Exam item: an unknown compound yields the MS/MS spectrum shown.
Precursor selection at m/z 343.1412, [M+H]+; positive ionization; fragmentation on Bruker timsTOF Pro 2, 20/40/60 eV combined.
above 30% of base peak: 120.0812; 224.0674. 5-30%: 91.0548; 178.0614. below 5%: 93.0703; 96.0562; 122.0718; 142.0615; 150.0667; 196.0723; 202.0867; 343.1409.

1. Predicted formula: C17H18N4O4
2. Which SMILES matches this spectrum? Cc1ccc(N2CC(C(=O)Nc3ccn(CC(=O)O)n3)CC2=O)cc1
